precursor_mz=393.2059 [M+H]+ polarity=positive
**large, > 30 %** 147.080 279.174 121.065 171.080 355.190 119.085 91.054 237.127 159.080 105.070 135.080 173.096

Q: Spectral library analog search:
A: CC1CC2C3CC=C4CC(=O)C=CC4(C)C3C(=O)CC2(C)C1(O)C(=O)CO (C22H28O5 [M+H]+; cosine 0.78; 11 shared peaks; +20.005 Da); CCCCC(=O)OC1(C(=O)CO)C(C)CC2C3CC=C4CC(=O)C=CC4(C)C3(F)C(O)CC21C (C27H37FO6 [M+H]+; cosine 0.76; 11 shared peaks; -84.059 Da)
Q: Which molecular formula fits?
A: C22H29FO5
Q: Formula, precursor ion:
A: C22H30FO5+
Q: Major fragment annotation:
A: 279.174 C20H23O+, 147.080 C10H11O+, 121.065 C8H9O+
Q: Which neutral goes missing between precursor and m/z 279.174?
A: C2H7FO4
Q: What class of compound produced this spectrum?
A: Steroids and steroid derivatives / Hydroxysteroids
Q: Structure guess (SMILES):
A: CC1CC2C3CCC4=CC(=O)C=CC4(C)C3(F)C(O)CC2(C)C1(O)C(=O)CO
Q: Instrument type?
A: Orbitrap ID-X
Q: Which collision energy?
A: merged NCE 15/20/30/60
